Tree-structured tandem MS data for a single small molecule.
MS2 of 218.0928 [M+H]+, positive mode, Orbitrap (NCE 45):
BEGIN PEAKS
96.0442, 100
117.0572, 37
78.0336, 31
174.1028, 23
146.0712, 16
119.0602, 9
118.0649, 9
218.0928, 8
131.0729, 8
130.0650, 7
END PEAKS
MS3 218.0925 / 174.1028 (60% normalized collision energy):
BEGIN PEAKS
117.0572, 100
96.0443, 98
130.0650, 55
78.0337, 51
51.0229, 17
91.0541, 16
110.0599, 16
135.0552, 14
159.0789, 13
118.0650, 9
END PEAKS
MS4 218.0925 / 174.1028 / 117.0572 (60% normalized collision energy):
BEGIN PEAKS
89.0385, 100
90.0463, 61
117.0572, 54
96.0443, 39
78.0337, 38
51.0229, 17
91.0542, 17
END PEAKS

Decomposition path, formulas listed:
C11H12N3O2+, minus CO2 gives C10H12N3+
Anyone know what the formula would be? C11H11N3O2. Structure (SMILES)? c1(C(=O)O)cnn(-c2ccccn2)c1CC.
